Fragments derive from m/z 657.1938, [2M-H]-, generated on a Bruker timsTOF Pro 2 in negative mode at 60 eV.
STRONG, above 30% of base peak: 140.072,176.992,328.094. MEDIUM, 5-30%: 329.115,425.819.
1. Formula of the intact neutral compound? C14H17F2N3O2S
2. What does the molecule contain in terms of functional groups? nitrile; thioether; pyrimidine
3. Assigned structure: N#CC1(CCCSc2nc(O)cc(C(F)F)n2)CCOCC1
